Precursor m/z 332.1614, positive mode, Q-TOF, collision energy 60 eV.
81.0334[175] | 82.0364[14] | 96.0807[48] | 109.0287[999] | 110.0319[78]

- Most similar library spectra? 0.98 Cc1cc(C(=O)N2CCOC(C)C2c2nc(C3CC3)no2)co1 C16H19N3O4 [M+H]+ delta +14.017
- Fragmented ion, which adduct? [M+H]+
- What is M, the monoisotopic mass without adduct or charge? 331.1532
- Which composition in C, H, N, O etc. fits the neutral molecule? C17H21N3O4
- Major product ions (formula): 109.0287 C6H5O2+; 96.0807 C6H10N+; 81.0334 C5H5O+
- Structure, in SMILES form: Cc1cc(C(=O)N2CCCC(O)(Cc3nc(C4CC4)no3)C2)co1
